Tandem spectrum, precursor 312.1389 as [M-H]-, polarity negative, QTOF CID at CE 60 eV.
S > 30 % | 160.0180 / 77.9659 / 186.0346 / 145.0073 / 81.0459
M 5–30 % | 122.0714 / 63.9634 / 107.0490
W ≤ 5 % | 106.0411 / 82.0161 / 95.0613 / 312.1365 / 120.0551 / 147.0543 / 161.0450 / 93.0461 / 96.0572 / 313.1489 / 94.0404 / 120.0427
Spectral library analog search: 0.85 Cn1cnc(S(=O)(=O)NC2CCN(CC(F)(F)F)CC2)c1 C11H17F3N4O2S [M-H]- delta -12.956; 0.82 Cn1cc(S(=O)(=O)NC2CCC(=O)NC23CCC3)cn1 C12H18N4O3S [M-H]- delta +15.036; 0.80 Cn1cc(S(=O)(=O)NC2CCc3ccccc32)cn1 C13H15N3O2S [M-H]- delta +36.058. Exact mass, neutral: 313.1460. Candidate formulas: C14H23N3O3S (+0.5 ppm), C17H19F4N (+2.6 ppm), C11H22ClF2N5O (-6.1 ppm), C16H21F2NO3 (-8.9 ppm), C10H19N9OS (+9.1 ppm); 33 CHNOPSFCl formulas within 10 ppm. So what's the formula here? C14H23N3O3S. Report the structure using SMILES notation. Cn1nccc1S(=O)(=O)NC1CCOC2(CCCCC2)C1. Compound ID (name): 1-methyl-N-{1-oxaspiro[5.5]undecan-4-yl}-1H-pyrazole-5-sulfonamide.
